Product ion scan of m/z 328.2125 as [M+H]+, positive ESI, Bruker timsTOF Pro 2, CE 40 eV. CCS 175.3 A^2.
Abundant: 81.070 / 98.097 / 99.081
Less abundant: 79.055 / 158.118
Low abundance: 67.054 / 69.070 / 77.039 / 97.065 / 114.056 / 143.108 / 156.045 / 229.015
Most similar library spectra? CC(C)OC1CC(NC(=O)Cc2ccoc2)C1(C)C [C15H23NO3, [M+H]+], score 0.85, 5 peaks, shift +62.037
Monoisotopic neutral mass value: 327.2046
Which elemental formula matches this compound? C17H29NO5
Q: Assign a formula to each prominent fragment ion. 158.118 C8H16NO2+; 99.081 C6H11O+; 98.097 C6H12N+; 81.070 C6H9+; 79.055 C6H7+
Q: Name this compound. methyl 1-{N-methyl-2-[(oxan-2-yl)methoxy]propanamido}cyclopentane-1-carboxylate
Best-matching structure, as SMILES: COC(=O)C1(N(C)C(=O)C(C)OCC2CCCCO2)CCCC1
